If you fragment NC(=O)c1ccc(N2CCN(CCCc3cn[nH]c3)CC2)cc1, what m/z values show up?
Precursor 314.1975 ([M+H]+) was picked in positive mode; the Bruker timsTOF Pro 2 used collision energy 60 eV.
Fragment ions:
strong (>30%): 77.0382 [C6H5+] 81.0446 [C4H5N2+] 91.0541 118.0653 [C8H8N+] 120.0809 [C8H10N+] 163.0872 [C9H11N2O+]
medium (5-30%): 131.0729 [C9H9N+] 164.0703
CCS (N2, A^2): 180.7
